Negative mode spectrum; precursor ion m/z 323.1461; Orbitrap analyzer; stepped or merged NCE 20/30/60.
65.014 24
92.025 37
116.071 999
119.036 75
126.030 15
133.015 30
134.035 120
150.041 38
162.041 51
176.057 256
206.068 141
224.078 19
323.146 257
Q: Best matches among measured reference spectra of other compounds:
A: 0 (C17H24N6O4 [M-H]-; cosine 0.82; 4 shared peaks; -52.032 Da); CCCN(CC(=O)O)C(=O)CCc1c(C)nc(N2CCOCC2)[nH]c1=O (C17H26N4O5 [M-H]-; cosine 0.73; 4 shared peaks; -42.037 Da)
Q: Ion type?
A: [M-H]-
Q: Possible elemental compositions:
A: C16H24F4S (-0.3 ppm), C18H22F2O3 (-1.0 ppm), C12H23F2N4O2P (+2.2 ppm), C13H20N6O4 (-3.8 ppm), C15H23F3O4 (-4.5 ppm); 19 CHNOPSFCl formulas within 5 ppm
Q: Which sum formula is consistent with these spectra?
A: C13H20N6O4
Q: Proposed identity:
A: Valacyclovir
Q: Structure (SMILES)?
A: CC(C)C(N)C(=O)OCCOCn1cnc2c(=O)nc(N)[nH]c21
